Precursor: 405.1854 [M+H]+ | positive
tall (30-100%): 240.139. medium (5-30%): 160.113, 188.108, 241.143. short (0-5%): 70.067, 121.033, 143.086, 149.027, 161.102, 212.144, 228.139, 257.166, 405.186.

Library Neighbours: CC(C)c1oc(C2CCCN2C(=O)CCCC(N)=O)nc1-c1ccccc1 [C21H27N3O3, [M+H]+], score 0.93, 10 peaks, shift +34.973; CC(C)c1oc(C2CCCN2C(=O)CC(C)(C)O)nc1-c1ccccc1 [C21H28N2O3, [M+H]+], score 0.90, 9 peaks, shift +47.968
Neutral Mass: 404.1770
Formula: C21H28N2O4S
Smiles: CC(C)c1oc(C2CCCN2C(=O)CCCS(C)(=O)=O)nc1-c1ccccc1
Instrument: Bruker timsTOF Pro 2
Collision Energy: 40 eV
Ccs: 192.2
